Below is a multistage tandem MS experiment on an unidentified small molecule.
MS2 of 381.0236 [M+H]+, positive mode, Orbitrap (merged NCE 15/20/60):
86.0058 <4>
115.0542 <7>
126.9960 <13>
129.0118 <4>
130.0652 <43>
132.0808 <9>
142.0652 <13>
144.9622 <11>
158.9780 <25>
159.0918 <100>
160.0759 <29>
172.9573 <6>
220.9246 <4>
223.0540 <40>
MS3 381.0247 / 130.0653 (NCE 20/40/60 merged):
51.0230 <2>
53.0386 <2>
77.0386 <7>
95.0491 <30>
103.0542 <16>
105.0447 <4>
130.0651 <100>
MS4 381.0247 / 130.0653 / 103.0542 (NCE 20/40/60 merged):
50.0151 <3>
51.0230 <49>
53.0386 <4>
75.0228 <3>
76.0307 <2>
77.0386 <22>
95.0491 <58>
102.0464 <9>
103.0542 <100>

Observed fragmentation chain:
C15H14ClN4O2S2+, minus C6H6ClN3O2S2 gives C9H8N+, minus CHN gives C8H7+
Suggest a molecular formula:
C15H13ClN4O2S2
Any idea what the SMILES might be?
NCCc1cn(S(=O)(=O)c2c(Cl)nc3sccn23)c2ccccc12
